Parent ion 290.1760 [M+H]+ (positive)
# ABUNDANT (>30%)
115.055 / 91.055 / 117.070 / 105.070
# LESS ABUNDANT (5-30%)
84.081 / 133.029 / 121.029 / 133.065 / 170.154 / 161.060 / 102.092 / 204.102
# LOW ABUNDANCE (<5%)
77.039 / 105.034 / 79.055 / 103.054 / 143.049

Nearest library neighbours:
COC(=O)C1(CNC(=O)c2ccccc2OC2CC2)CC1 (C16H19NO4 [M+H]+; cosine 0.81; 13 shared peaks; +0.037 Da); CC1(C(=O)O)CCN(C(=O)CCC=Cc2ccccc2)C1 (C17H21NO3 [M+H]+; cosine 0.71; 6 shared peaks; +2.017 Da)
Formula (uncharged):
C17H23NO3
What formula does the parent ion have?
C17H24NO3+
Is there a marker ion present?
77.039 = phenyl
Elucidated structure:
CC1N(C(=O)c2ccccc2OC2CC2)CCOC1(C)C
MS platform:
Bruker timsTOF Pro 2
Energy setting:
40 eV
CCS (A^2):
165.5
